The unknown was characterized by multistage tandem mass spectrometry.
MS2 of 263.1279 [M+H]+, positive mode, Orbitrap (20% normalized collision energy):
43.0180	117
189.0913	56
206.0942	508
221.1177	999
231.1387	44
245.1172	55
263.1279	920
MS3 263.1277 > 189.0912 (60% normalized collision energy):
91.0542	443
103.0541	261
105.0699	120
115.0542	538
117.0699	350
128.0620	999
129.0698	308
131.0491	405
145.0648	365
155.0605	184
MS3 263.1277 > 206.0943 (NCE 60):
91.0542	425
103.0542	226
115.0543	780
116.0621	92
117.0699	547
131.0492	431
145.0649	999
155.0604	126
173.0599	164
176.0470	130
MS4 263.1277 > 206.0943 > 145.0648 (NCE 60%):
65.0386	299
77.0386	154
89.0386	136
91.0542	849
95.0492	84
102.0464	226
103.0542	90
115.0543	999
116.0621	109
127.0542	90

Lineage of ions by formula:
C15H19O4+ -(C3H6O2)-> C12H13O2+
C15H19O4+ -(C3H5O)-> C12H14O3+ -(C2H5O2)-> C10H9O+
FORMULA	C15H18O4
CLASS	Prenol lipids / Terpene lactones
NP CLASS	Terpenoids; Sesquiterpenoids; Eudesmane sesquiterpenoids
SMILES	C=C1C(=O)OC2CC(C)C3=CC(=O)C(O)C3(C)CC12
NAME	1-Dehydroperuvinine
REPORTED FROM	Parthenium tomentosum
